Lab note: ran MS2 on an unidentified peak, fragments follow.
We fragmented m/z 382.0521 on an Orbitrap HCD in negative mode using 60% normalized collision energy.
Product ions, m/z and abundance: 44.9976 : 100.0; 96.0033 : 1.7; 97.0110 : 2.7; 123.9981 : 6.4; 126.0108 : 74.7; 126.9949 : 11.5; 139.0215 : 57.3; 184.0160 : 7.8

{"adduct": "[M+HCOO]-", "neutral_mass": "337.0539", "precursor_ion": "C17H17ClNO5S-", "formula": "C16H16ClNO3S", "rdbe": "9", "groups": "amide; ketone; benzene ring; thiophene; aryl chloride", "smiles": "CC(=O)c1ccc(CCNC(=O)COc2ccc(Cl)cc2)s1"}
